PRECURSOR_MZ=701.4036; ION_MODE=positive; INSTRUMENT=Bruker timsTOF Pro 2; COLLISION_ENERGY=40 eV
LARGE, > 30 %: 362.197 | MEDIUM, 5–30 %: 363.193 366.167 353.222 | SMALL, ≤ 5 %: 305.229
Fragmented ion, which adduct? [2M+Na]+
Neutral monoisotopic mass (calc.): 339.2059
Anyone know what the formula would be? C19H25N5O
